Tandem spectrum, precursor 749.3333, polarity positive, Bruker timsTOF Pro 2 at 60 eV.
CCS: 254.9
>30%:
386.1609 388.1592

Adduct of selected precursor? [2M+Na]+. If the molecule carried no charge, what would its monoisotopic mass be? 363.1714. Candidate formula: C19H26ClN3O2.
